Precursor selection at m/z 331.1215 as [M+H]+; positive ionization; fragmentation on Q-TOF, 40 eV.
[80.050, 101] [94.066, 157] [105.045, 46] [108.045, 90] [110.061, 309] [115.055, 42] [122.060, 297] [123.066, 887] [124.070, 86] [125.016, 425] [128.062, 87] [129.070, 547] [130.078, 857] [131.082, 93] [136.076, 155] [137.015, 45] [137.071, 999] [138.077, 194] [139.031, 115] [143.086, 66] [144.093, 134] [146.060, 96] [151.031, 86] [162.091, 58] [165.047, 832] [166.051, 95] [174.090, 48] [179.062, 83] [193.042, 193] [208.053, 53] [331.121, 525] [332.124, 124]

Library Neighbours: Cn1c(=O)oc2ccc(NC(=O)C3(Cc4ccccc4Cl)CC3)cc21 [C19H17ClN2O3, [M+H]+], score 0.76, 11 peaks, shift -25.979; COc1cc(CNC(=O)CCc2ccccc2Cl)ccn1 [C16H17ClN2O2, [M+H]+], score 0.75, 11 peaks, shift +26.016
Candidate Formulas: C18H19ClN2O2 (+2.2 ppm), C14H23N2O3PS (-7.5 ppm), C11H15F5N4O2 (+8.2 ppm), C13H21F3O4S (+9.0 ppm); 65 CHNOPSFCl formulas within 10 ppm
Formula: C18H19ClN2O2
Smiles: COc1cc(CNC(=O)C2(Cc3ccccc3Cl)CC2)ccn1
